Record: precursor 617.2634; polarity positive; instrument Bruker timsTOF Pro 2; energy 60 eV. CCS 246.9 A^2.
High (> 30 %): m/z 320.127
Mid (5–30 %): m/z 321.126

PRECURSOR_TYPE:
[2M+Na]+
Determine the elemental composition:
C18H19NO3
